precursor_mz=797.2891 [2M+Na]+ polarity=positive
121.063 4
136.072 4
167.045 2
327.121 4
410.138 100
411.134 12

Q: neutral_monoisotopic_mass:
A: 387.1482
Q: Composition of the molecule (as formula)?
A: C21H22FNO5
Q: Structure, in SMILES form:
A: O=C(O)CCN(C(=O)c1ccc(Oc2cccc(F)c2)cc1)C1CCOCC1
Q: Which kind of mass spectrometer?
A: Bruker timsTOF Pro 2
Q: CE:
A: stepped 20/40/60 eV
Q: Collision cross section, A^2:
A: 275.6
